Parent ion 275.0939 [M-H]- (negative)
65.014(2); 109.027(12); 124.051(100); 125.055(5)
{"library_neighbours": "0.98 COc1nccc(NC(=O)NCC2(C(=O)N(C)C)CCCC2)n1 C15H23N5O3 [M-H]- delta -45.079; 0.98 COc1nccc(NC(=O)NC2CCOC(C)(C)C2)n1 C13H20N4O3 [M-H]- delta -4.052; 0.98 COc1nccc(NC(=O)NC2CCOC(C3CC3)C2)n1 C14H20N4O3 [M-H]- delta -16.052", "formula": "C13H13FN4O2", "precursor_ion": "C13H12FN4O2-", "fragments": "124.051 C5H6N3O-", "groups": "methoxy, urea, benzene ring, pyrimidine, aryl fluoride", "smiles": "COc1nccc(NC(=O)NCc2cccc(F)c2)n1", "instrument": "Bruker timsTOF Pro 2", "collision_energy": "20/40/60 eV combined", "ccs": "176.2"}
